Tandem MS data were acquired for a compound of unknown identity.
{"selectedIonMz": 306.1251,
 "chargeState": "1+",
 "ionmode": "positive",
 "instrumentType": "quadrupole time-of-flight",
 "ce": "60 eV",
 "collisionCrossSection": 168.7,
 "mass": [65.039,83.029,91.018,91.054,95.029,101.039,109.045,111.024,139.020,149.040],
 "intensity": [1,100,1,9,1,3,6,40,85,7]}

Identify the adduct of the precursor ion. [M+H]+
Calc. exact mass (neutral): 305.1176
Looking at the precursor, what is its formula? C15H17FN3O3+
Peak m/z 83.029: C5H4F+
Determine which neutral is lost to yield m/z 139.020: C8H13N3O
Give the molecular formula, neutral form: C15H16FN3O3
Count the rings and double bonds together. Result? 9
In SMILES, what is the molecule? CCOc1c(F)cccc1C(=O)NCc1nc(C2CC2)no1
